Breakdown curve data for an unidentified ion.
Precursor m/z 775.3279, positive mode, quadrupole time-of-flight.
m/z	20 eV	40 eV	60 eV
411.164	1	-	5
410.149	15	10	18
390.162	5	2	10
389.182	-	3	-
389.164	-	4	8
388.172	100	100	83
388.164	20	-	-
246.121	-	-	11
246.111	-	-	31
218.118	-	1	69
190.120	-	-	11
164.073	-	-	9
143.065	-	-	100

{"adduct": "[2M+H]+", "formula": "C20H25N3O3S", "smiles": "C(=O)(COc1ccccc1)N1CCC(C(=O)Nc2nc(C(C)C)cs2)CC1"}
